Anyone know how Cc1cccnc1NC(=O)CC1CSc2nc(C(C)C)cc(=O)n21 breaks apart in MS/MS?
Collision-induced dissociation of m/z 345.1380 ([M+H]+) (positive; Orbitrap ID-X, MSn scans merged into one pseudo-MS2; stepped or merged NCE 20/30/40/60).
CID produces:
strong (>30%): 237.0691 [C11H13N2O2S+] 175.0865 [C10H11N2O+] 150.0912 209.0743 [C10H13N2OS+] 345.1374 [C17H21N4O2S+] 147.0915 [C9H11N2+]
medium (5-30%): 67.0541 110.0599 65.0385 92.0494 [C6H6N+] 154.0319 [C7H8NOS+] 109.0758 [C6H9N2+]
